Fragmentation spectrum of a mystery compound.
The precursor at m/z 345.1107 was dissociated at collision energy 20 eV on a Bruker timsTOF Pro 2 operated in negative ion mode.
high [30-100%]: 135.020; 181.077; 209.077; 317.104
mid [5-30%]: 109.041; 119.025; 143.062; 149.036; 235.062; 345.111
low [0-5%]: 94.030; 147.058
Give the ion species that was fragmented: [M-H]-
Chemical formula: C18H14N6O2
Candidate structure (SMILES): Cc1c(C(=O)Nc2ncccc2O)nnn1-c1cccc2ncccc12
